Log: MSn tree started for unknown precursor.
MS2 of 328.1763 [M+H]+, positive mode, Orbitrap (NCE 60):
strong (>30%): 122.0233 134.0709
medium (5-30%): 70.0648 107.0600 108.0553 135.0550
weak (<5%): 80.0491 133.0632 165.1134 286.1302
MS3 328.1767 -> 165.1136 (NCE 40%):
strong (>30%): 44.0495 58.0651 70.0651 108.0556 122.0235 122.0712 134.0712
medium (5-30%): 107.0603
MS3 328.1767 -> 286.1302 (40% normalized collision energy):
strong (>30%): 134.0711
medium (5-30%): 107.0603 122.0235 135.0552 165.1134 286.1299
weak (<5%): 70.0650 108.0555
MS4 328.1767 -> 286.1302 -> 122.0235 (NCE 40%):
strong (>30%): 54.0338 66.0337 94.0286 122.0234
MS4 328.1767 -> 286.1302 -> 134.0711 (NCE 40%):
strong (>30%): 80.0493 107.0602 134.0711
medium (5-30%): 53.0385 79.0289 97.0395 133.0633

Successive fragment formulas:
C17H22N5O2+ -(C9H9NO2)-> C8H13N4+
C17H22N5O2+ -(C3H6)-> C14H16N5O2+ -(C8H12N4)-> C6H4NO2+
C17H22N5O2+ -(C3H6)-> C14H16N5O2+ -(C7H8N2O2)-> C7H8N3+
1. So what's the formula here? C17H21N5O2
2. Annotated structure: CC(C)Oc1ccc(C(=O)N(C)C2CN(c3cnccn3)C2)cn1
